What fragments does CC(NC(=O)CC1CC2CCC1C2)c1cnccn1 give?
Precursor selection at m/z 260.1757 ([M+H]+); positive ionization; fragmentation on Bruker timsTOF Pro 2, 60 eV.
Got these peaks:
large [30-100%]: 67.0543 95.0859 107.0609
medium [5-30%]: 65.0389 79.0293 79.0546 80.0495 81.0447 81.0695 106.0523 109.1018
small [0-5%]: 77.0388 91.0549 93.0705
Collision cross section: 165.2
